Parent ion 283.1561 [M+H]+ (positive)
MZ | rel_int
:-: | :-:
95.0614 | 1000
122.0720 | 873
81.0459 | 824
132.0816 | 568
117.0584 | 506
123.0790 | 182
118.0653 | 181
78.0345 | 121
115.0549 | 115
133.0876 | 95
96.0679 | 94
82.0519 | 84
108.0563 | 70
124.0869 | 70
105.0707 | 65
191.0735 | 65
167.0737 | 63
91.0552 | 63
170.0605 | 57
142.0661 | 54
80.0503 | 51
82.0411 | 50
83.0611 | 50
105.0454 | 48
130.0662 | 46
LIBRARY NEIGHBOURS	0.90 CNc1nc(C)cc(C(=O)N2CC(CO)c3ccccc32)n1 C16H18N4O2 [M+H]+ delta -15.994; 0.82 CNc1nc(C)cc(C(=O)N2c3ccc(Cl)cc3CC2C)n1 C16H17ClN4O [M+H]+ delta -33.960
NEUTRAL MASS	282.1481
FORMULA	C16H18N4O
SMILES	CNc1nc(C)cc(C(=O)N2CCc3cccc(C)c32)n1
INSTRUMENT	Bruker timsTOF Pro 2
COLLISION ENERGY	60 eV
CCS	170.6
